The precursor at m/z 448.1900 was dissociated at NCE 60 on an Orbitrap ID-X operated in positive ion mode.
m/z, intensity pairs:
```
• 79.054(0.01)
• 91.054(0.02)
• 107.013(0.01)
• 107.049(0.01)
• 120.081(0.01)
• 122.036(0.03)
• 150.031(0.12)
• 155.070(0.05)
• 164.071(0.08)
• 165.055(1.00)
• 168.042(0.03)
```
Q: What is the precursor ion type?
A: [M+H]+
Q: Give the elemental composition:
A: C22H29N3O5S
Q: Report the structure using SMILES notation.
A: COc1cccc(OC)c1C(=O)NCCS(=O)(=O)N1CCN(Cc2ccccc2)CC1
